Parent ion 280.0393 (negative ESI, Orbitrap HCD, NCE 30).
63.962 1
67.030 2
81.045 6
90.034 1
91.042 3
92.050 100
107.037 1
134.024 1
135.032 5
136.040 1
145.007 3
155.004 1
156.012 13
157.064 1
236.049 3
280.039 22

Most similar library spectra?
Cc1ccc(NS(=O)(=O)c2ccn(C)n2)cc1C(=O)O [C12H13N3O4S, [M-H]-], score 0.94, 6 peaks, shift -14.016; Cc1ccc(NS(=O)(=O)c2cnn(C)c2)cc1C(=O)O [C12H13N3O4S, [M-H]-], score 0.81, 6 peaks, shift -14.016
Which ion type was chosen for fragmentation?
[M-H]-
State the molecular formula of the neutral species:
C11H11N3O4S
List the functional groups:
carboxylic acid, aniline nitrogen, sulfonamide, benzene ring, pyrazole
Structure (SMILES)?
Cn1ccc(S(=O)(=O)Nc2cccc(C(=O)O)c2)n1
